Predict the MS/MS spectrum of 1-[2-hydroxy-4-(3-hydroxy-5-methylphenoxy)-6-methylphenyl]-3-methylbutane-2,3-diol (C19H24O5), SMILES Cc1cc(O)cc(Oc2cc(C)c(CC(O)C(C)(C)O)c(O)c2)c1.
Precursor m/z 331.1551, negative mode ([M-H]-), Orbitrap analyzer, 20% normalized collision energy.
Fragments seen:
- 87.045 (9.5)
- 123.045 (27.8)
- 207.102 (14.6)
- 243.101 (100.0)
- 331.153 (75.7)
